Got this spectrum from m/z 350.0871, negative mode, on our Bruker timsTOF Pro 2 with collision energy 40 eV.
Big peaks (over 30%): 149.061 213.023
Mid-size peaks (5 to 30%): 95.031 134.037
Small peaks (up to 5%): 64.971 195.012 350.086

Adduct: [M-H]-
Formula: C17H18FNO4S
Smiles: COC(=O)c1ccc(C)c(S(=O)(=O)NC(C)c2cccc(F)c2)c1
